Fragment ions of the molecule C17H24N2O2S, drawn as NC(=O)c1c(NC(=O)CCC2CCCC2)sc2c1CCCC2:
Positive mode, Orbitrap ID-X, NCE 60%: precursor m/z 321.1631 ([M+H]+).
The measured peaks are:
> 55.054 / 9
> 79.054 / 29
> 81.069 / 4
> 107.085 / 10
> 125.042 / 3
> 152.052 / 4
> 163.021 / 4
> 180.048 / 100
